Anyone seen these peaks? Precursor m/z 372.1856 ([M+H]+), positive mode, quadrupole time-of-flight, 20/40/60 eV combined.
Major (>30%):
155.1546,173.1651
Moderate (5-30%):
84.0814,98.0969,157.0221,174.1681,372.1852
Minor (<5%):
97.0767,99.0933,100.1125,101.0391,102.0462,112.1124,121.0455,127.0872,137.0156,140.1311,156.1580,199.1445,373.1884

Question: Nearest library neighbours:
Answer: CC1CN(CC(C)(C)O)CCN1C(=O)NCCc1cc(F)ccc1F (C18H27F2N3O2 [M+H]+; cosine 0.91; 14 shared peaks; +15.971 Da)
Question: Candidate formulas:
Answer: C18H27ClFN3O2 (+2.0 ppm), C14H20F3N9 (-2.8 ppm), C23H27ClFN (-8.8 ppm); 54 CHNOPSFCl formulas within 10 ppm
Question: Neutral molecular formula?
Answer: C18H27ClFN3O2
Question: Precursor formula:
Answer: C18H28ClFN3O2+
Question: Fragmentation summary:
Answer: 173.1651 C9H21N2O+, 157.0221 C8H7ClF+, 155.1546 C9H19N2+, 140.1311 C8H16N2+, 127.0872 C6H11N2O+, 100.1125 C6H14N+, 98.0969 C6H12N+, 84.0814 C5H10N+
Question: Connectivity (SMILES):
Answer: CC(NC(=O)N1CCN(CC(C)(C)O)C(C)C1)c1c(F)cccc1Cl
Question: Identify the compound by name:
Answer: N-[1-(2-chloro-6-fluorophenyl)ethyl]-4-(2-hydroxy-2-methylpropyl)-3-methylpiperazine-1-carboxamide
